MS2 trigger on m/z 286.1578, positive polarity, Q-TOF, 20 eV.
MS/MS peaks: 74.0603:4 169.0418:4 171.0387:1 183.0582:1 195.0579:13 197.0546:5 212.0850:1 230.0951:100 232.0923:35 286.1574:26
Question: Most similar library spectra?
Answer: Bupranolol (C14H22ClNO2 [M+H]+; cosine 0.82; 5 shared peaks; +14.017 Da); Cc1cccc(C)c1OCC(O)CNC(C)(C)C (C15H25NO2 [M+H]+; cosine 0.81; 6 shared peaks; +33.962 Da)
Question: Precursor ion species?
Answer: [M+H]+
Question: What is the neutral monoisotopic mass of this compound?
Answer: 285.1496
Question: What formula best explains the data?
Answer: C15H24ClNO2
Question: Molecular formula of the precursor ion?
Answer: C15H25ClNO2+
Question: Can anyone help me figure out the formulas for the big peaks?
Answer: 230.0951 C11H17ClNO2+; 195.0579 C11H12ClO+; 169.0418 C9H10ClO+
Question: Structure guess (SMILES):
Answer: Cc1cc(OCC(O)CNC(C)(C)C)cc(C)c1Cl
Question: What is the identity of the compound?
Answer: 1-(tert-butylamino)-3-(4-chloro-3,5-dimethylphenoxy)propan-2-ol
